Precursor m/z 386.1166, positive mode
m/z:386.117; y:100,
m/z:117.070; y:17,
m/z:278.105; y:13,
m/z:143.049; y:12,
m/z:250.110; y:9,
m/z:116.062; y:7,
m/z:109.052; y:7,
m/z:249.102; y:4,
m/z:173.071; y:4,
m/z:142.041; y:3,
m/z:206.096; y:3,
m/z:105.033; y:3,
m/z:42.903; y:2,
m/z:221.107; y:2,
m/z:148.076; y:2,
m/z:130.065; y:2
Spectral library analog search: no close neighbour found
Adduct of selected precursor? [M+H]+
Molecular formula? C19H19N3O4S
Characteristic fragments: 105.033 = benzoyl
Candidate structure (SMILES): c1(CNC(=O)c2ccc(S(=O)(=O)N(C)C)cc2)ccnc(-c2ccco2)c1
Instrument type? Orbitrap ID-X
Which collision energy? NCE 20/60 merged
